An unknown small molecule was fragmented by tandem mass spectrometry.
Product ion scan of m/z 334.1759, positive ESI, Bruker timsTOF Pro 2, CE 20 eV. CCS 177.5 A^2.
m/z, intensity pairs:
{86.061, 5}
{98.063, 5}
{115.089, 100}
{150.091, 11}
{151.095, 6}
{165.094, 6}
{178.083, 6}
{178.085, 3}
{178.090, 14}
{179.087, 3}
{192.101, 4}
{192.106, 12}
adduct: [M+H]+
formula: C17H23N3O4
smiles: COc1cccc(CC(NC(C)=O)C(=O)N2CCC(C(N)=O)C2)c1
name: 1-[2-acetamido-3-(3-methoxyphenyl)propanoyl]pyrrolidine-3-carboxamide
